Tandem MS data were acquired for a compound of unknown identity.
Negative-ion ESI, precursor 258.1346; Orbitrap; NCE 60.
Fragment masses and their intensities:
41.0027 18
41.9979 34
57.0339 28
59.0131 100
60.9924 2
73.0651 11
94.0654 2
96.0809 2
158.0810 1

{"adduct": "[M-H]-", "neutral_mass": "259.1420", "precursor_ion": "C12H20NO5-", "fragments": "41.9979 CNO-; 41.0027 C2HO-", "diagnostic_ions": "41.9979 = cyanate", "formula": "C12H21NO5", "rdbe": "3", "groups": "carboxylic acid; alcohol; carbamate; piperidine", "smiles": "CC(C)(C)OC(=O)N1CCC(O)(CC(=O)O)CC1"}
